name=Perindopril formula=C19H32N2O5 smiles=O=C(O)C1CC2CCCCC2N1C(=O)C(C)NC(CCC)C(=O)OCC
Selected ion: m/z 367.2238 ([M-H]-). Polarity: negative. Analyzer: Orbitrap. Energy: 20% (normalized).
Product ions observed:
# m/z	intensité	attribution
124.0762	0.04	C7H10NO-
168.1024	0.16	C9H14NO2-
180.1386	0.03	C11H18NO-
224.1283	0.03	C12H18NO3-
249.1961	0.04	C15H25N2O-
367.2220	1.00	C19H31N2O5-
